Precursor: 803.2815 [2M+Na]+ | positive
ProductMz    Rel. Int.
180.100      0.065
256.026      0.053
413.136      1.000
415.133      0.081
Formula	C19H23ClN4O3
Instrument	Bruker timsTOF Pro 2
Collision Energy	60 eV
Ccs	274.8
